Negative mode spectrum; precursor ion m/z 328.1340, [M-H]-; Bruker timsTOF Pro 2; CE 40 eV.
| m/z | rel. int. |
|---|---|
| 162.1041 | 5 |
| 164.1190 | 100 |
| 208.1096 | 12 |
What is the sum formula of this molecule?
C14H23N3O4S
Structure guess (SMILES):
O=C(O)c1[nH]c(C2CCCN(S(=O)(=O)CC(C)C)C2)nc1C
What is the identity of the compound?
4-methyl-2-[1-(2-methylpropanesulfonyl)piperidin-3-yl]-1H-imidazole-5-carboxylic acid
